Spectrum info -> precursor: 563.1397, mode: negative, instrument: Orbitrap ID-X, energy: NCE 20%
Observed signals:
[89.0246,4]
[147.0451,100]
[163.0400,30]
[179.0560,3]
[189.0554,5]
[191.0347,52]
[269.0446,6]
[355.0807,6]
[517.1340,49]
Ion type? [M+HCOO]-
Any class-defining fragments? 163.0400 = coumarate
Elemental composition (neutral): C25H26O12
Metabolite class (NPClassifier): Terpenoids / Monoterpenoids
Functional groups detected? ester, lactone, phenol, alcohol, glycoside, benzene ring
What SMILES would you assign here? C(=CC(=O)OCC1=CC2OC(=O)C3=COC(OC4OC(CO)C(O)C(O)C4O)C1C32)c1ccc(O)cc1
Name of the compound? 10-O-Coumaroyl-10-O-deacetylasperuloside
Documented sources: Daphniphyllum himalense, Daphniphyllum himalaense, Daphniphyllum angustifolium
